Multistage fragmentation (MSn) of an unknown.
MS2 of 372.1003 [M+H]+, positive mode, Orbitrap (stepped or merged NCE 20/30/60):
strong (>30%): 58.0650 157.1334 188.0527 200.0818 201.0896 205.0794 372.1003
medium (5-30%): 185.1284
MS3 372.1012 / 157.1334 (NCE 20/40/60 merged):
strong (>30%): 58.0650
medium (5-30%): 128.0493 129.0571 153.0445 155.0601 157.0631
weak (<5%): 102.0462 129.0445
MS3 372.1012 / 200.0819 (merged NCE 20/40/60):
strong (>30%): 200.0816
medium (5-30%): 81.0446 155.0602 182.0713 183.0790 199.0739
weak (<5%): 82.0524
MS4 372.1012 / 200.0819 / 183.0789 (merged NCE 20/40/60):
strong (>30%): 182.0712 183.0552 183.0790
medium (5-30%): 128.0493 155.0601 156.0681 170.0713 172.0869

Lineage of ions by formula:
C18H18N3O4S+, minus C7H8O3S gives C11H10N3O+, minus HO gives C11H9N3+
1. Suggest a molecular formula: C18H17N3O4S
2. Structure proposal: COc1ccc(S(=O)(=O)Nc2cccnc2Nc2ccc(O)cc2)cc1
